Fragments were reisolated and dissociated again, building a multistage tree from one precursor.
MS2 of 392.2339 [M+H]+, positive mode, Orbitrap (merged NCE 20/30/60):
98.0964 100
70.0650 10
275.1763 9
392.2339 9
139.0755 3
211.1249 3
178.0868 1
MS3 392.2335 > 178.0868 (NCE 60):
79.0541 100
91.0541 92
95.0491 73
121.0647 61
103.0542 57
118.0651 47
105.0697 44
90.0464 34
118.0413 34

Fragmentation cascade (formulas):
C24H30N3O2+ -(C14H18N2)-> C10H12NO2+
Question: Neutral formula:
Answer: C24H29N3O2
Question: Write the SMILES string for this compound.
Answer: COc1ccc(C(CNC(=O)C2CCCCN2C)c2c[nH]c3ccccc23)cc1
